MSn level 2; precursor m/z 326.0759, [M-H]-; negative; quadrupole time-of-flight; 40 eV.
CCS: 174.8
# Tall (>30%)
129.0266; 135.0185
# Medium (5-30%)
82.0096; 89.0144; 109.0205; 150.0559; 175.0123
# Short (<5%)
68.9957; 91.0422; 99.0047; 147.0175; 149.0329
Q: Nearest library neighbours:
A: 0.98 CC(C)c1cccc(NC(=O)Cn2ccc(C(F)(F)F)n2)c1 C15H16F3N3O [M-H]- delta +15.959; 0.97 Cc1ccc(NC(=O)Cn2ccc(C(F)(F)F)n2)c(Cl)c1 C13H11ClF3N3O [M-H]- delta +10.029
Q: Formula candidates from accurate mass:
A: C14H12F3N3O3 (+0.3 ppm), C9H15F6N3OS (-2.5 ppm), C11H13F4N3O4 (-3.2 ppm); 72 CHNOPSFCl formulas within 10 ppm
Q: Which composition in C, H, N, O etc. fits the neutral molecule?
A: C14H12F3N3O3
Q: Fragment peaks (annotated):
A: 175.0123 C6H2F3N2O-; 150.0559 C8H8NO2-; 135.0185 C4H2F3N2-; 129.0266 C5H3F2N2-; 109.0205 C5H2FN2-
Q: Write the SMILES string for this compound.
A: COC(=O)c1cccc(NC(=O)Cn2ccc(C(F)(F)F)n2)c1
